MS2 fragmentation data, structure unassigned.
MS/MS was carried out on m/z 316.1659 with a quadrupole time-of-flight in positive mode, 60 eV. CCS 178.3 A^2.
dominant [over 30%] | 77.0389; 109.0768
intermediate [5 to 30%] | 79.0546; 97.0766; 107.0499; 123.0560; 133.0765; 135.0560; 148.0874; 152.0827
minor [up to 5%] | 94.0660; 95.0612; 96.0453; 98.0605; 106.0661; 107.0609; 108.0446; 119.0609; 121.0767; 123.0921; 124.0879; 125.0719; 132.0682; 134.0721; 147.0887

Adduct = [M+H]+
Precursor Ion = C17H22N3O3+
Fragments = 135.0560 C7H7N2O+, 109.0768 C6H9N2+, 97.0766 C5H9N2+, 79.0546 C6H7+, 77.0389 C6H5+
Formula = C17H21N3O3
Rdbe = 9
Groups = amide; benzene ring; pyrazole
Smiles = Cc1c(C2OCCC2NC(=O)COc2ccccc2)cnn1C
